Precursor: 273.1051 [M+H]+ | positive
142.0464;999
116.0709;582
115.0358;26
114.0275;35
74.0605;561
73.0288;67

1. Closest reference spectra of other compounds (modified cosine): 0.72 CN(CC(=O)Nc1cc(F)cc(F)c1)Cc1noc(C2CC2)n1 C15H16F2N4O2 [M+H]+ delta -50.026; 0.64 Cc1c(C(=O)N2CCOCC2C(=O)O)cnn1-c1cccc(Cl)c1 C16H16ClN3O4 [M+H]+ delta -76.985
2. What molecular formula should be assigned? C12H14F2N2O3
3. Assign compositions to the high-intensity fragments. 142.0464 C7H6F2N+, 116.0709 C5H10NO2+, 114.0275 C6H4F2+, 74.0605 C3H8NO+, 73.0288 C3H5O2+
4. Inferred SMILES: c1(F)cc(F)cc(NC(=O)CN(C)CCC(=O)O)c1
5. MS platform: Bruker timsTOF Pro 2
6. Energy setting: 40 eV
7. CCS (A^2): 164.4
